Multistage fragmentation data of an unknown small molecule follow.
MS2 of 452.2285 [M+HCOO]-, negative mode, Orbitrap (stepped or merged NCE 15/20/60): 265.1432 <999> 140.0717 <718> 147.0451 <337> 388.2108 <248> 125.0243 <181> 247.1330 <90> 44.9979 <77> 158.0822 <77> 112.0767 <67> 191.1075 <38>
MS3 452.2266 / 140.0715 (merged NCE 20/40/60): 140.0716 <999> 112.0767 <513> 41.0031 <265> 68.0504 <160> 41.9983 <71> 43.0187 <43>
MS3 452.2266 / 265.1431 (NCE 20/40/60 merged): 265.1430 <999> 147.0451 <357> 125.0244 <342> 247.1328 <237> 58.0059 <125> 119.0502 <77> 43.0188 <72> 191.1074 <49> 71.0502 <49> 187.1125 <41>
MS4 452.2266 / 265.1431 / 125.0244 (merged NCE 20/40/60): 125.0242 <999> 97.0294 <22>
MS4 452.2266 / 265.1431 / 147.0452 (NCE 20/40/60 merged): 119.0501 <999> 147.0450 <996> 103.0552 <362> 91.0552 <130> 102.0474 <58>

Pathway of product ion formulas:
C23H34NO8-, minus C16H24O6 gives C7H10NO2-
C23H34NO8-, minus C8H13NO4 gives C15H21O4-, minus C9H16O gives C6H5O3-
C23H34NO8-, minus C8H13NO4 gives C15H21O4-, minus C6H14O2 gives C9H7O2-
State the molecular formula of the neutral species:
C22H33NO6
Compound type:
Organoheterocyclic compounds > Naphthofurans
Origin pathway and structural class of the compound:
Terpenoids; Sesquiterpenoids
What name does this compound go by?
Berkedrimane B
Report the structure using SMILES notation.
CC(=O)NC(C(=O)OC1CCC(C)(C)C2CC=C3C(=O)OCC3(O)C12C)C(C)C
Natural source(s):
Penicillium solitum
